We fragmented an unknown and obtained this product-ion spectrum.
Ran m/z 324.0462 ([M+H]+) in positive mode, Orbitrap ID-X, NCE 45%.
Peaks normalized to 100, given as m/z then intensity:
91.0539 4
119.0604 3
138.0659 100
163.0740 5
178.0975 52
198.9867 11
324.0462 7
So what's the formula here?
C12H14BrN5O
Candidate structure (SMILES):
C1(Cn2cc(Br)cn2)CN(c2ncc(OC)cn2)C1
